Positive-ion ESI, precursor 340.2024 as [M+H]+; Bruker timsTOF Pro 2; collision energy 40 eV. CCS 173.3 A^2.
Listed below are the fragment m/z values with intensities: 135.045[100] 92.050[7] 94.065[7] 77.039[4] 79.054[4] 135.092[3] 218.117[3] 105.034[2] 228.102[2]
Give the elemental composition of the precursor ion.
C20H26N3O2+
What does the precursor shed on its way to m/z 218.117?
C7H10N2
Characteristic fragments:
77.039 = phenyl
What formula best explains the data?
C20H25N3O2
Calc. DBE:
10
Canonical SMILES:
c1ccncc1CN(C)CC1CCN(Cc2cccc3c2OCO3)C1
